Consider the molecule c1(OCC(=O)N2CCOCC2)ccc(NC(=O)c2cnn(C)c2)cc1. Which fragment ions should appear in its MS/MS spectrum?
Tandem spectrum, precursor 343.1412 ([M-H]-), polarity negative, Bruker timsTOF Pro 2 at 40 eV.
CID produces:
107.0385 999
108.0328 45 C5H4N2O-
134.0249 223 C7H4NO2-
171.0566 165 C10H7N2O-
199.0375 29
214.0626 970 C11H8N3O2-
215.0705 889
